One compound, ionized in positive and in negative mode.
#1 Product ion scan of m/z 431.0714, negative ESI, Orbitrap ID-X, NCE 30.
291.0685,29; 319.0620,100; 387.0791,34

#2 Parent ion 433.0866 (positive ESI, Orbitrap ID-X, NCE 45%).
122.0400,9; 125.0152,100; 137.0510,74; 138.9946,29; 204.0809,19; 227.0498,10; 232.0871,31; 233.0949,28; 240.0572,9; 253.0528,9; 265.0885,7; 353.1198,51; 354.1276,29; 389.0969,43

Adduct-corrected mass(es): 432.0787 from 431.0714 as [M-H]-; 432.0793 from 433.0866 as [M+H]+.
What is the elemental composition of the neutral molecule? C23H14ClFN4O2. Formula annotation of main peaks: from the [M+H]+ precursor, 389.0969 C22H15ClFN4+, 354.1276 C22H15FN4+, 353.1198 C22H14FN4+, 138.9946 C7H4ClO+, 125.0152 C7H6Cl+. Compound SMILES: O=C(Cn1c(=O)n2nc(-c3cccc(F)c3)nc2c2ccccc21)c1cccc(Cl)c1.
